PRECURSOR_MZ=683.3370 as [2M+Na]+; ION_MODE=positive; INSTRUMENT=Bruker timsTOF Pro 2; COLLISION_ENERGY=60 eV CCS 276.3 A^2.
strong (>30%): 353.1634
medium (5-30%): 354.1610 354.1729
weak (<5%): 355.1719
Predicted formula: C22H22N2O
